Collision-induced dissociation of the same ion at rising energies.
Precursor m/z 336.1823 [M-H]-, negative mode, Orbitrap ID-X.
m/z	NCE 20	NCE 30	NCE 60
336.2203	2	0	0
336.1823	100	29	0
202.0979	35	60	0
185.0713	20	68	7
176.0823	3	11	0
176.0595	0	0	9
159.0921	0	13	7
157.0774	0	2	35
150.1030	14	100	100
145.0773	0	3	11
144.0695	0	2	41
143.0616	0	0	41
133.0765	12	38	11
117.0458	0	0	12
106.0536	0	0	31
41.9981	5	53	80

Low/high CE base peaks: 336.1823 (C19H22N5O-) / 150.1030 (C8H12N3-).
{"fragments": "202.0979 C11H12N3O-; 185.0713 C11H9N2O-; 176.0823 C9H10N3O-; 159.0921 C10H11N2-; 157.0774 C10H9N2-; 150.1030 C8H12N3-; 145.0773 C9H9N2-; 144.0695 C9H8N2-", "formula": "C19H23N5O", "smiles": "CCc1nc2ccccc2n1CC(=O)N1CCCCC1c1ncc[nH]1"}
